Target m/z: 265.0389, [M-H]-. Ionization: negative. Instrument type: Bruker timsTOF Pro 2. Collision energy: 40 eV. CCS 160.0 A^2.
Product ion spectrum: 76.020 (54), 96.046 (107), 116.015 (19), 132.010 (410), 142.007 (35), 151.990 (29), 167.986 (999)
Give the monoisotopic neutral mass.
266.0458
Which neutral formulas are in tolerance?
C12H11ClN2O3 (+1.3 ppm), C11H11N2O4P (+2.0 ppm), C7H11FN4O4S (-8.7 ppm); 40 CHNOPSFCl formulas within 10 ppm
What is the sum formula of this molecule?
C12H11ClN2O3
Inferred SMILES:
Cc1nc(C)c(C(=O)Nc2ccc(Cl)cc2O)o1
